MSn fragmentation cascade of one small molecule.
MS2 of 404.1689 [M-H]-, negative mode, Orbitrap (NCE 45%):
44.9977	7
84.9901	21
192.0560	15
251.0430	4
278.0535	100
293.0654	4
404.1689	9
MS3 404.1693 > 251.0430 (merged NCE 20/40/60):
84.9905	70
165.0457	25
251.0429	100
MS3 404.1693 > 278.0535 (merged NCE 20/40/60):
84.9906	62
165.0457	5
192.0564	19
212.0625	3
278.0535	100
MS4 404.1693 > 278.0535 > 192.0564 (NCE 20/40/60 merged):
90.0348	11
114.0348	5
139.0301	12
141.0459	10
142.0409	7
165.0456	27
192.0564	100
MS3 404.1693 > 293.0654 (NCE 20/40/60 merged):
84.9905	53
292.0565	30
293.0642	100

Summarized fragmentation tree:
C20H21F3N5O- -(C7H13N)-> C13H8F3N4O-
formula	C20H22F3N5O
class	Imidazoles
smiles	C1CC(CNc2ccc3ncc(-c4cccc(OC(F)(F)F)c4)n3n2)CCN1C
